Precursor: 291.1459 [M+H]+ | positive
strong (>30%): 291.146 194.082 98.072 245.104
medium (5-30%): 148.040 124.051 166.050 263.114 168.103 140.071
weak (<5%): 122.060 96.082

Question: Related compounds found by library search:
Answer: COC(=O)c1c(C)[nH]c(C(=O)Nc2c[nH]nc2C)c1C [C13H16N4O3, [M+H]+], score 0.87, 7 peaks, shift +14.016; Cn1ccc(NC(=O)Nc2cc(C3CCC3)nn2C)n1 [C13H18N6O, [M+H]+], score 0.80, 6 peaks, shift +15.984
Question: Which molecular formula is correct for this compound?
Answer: C14H18N4O3
Question: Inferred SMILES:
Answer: C(C)OC(=O)c1c(C)[nH]c(C(=O)Nc2cnn(C)c2)c1C
Question: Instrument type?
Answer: Bruker timsTOF Pro 2
Question: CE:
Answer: 20 eV
Question: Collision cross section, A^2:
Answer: 178.5
